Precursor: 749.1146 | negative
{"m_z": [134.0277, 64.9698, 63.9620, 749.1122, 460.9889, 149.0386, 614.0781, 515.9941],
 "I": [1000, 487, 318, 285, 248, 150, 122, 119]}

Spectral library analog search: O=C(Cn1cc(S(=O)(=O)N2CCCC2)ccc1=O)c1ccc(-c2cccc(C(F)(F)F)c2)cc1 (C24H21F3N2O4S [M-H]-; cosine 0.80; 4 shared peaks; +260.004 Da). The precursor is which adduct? [M-H]-. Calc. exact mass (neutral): 750.1228. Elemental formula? C33H31Cl2F3N6O3S2. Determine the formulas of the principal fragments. 134.0277 C4H8NO2S-; 64.9698 HO2S-; 63.9620 O2S-. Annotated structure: O=C(NN1CCCCC1)c1nn(-c2ccc(Cl)cc2Cl)c(-c2ccc(C#Cc3ccc(C(F)(F)F)cc3)s2)c1CNS(=O)(=O)N1CCCC1. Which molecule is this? CB1-IN-1. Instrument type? Orbitrap ID-X. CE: NCE 20/30/60 merged.
